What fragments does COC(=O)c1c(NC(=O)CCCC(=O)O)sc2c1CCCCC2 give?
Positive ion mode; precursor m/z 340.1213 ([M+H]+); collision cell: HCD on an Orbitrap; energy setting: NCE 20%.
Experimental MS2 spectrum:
87.0439 2% [C4H7O2+], 115.0389 5% [C5H7O3+], 194.0633 31% [C10H12NOS+]
226.0896 13% [C11H16NO2S+], 290.0846 100% [C15H16NO3S+], 308.0951 73% [C15H18NO4S+]
340.1198 2% [C16H22NO5S+]
